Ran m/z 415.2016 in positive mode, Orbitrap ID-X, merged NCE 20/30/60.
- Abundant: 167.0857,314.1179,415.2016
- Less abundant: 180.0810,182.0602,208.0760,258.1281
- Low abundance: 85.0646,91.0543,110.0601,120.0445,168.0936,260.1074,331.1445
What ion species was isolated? [M+H]+. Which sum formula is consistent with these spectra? C26H26N2O3. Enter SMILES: O=C(NCC1CCCO1)c1cccc(NC(=O)C(c2ccccc2)c2ccccc2)c1.
